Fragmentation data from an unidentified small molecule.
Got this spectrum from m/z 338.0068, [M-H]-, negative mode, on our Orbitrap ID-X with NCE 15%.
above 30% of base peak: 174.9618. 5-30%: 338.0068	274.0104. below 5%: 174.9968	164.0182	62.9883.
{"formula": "C12H12ClF2NO4S", "smiles": "O=C(O)C1CCN(S(=O)(=O)c2cccc(Cl)c2)CC1(F)F"}
